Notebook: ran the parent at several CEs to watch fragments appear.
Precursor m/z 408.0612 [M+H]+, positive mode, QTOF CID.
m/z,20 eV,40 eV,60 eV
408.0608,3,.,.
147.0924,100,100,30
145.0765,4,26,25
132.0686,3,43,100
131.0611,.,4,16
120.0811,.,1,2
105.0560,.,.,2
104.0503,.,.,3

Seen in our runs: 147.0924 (C9H11N2+) tops the low-energy scan, 132.0686 (C8H8N2+) tops the high-energy scan.
Q: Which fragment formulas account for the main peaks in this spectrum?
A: 147.0924 C9H11N2+, 145.0765 C9H9N2+, 132.0686 C8H8N2+, 131.0611 C8H7N2+
Q: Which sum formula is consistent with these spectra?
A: C18H18ClN3O2S2
Q: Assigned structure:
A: c1cc(C)nc(C(NS(=O)(=O)c2c(C)sc3ccc(Cl)cc23)C2CC2)n1
